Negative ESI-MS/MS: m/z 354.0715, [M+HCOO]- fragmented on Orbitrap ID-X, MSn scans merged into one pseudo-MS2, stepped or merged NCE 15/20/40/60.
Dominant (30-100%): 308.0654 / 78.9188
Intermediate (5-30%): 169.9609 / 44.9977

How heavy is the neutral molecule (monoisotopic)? 309.0728. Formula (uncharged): C15H20BrNO. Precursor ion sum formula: C16H21BrNO3-. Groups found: amide, benzene ring, aryl bromide. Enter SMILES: O=C(CCC1CCCCC1)Nc1cccc(Br)c1.
